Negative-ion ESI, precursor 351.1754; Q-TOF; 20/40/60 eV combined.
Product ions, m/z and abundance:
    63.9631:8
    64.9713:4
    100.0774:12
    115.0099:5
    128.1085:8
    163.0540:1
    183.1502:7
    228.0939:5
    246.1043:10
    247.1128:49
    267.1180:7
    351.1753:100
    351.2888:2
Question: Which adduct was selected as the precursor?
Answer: [M-H]-
Question: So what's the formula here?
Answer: C18H28N2O3S
Question: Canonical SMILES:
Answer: C(C(=O)N1CCC(NS(=O)(=O)Cc2ccccc2C)CC1)C(C)C
